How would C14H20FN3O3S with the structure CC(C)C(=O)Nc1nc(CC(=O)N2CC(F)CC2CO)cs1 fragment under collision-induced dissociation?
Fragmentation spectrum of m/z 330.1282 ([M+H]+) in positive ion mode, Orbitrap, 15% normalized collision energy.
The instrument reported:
> 30 %: 312.1176 [C14H19FN3O2S+]; 330.1279 [C14H21FN3O3S+]
5–30 %: 102.0712 [C5H9FN+]; 229.0641
